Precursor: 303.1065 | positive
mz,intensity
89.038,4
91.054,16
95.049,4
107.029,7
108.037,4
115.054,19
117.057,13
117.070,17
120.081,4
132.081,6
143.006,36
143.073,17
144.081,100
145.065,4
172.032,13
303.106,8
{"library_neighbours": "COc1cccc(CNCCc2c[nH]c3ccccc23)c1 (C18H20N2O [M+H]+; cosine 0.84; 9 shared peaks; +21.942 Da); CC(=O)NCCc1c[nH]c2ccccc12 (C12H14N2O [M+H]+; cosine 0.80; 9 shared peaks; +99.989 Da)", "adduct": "[M+H]+", "neutral_mass": "302.0986", "formula": "C17H16ClFN2", "fragments": "172.032 C8H8ClFN+; 144.081 C10H10N+; 143.073 C10H9N+; 143.006 C7H5ClF+; 117.057 C8H7N+; 115.054 C9H7+; 107.029 C7H4F+; 91.054 C7H7+", "smiles": "Fc1cccc(Cl)c1CNCCc1c[nH]c2ccccc12", "instrument": "Orbitrap ID-X, MSn scans merged into one pseudo-MS2", "collision_energy": "merged NCE 15/20/30/40/60"}
